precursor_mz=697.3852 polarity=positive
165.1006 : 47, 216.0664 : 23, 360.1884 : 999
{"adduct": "[2M+Na]+", "formula": "C15H26F3N3O2", "fragments": "165.1006 C7H14N2NaO+", "smiles": "CNC(=O)C1CCCN(C(=O)NC(CC(C)(C)C)C(F)(F)F)C1", "instrument": "Bruker timsTOF Pro 2", "collision_energy": "60 eV", "ccs": "250.2"}
